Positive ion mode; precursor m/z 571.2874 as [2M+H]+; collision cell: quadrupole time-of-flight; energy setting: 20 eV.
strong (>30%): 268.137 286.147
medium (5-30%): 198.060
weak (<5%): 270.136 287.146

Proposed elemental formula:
C14H23NO3S
Calculated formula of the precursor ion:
C28H47N2O6S2+
Top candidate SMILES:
CCS(=O)(=O)c1ccc(NCC(C)(O)C(C)C)cc1
